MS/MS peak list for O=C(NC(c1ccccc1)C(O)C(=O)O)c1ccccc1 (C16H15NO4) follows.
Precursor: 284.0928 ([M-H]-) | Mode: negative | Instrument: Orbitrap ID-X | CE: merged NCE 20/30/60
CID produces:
- dominant: 284.092 [C16H14NO4-]; 72.993 [C2HO3-]
- intermediate: 238.087 [C15H12NO2-]; 121.029; 210.092 [C14H12NO-]; 266.081 [C16H12NO3-]; 119.050 [C8H7O-]
